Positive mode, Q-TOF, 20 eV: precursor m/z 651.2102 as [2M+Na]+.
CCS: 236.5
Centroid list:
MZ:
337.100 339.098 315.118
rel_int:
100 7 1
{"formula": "C14H19FN2O3S"}
